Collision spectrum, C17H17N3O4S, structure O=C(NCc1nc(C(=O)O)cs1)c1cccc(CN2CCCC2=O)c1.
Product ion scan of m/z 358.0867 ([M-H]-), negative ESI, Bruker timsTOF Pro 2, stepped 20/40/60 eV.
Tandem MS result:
70.983;2 71.992;3 83.992;2 [C3H2NS-] 84.046;4 [C4H6NO-] 112.011;2 [C4H4N2S-]
228.037;5 229.045;11 [C12H9N2OS-] 241.099;10 273.072;17 314.098;100 [C16H16N3O2S-]
358.089;5 [C17H16N3O4S-]
CCS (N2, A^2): 185.5
